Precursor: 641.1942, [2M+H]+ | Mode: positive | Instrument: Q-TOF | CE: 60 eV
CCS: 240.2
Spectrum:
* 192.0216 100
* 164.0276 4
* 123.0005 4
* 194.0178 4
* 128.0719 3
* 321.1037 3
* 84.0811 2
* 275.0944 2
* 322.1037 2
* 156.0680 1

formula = C16H17ClN2O3
precursor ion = C32H35Cl2N4O6+
smiles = Cn1c(C(=O)N2CCC(C)(C(=O)O)C2)c(Cl)c2ccccc21
